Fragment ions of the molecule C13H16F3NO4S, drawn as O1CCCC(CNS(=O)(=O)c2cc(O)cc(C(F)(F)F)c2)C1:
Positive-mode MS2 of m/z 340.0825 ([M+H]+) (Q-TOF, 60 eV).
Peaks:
m/z        Abundance
---------------------
70.0672    5
77.0398    4
79.0556    25
81.0722    6
83.0292    6
113.0207   9
161.0213   100
189.0266   2
CCS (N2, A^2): 172.6
